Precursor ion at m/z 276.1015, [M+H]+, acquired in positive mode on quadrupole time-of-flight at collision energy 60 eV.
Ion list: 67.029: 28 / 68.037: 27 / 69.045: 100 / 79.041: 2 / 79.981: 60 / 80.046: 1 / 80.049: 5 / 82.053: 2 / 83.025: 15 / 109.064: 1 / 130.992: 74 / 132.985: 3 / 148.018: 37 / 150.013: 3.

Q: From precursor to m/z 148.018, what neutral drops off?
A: C7H12O2
Q: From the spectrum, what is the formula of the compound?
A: C10H17N3O4S
Q: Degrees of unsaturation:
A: 4
Q: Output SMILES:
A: CC(C)n1cc(S(=O)(=O)NC(C)(C)C(=O)O)cn1
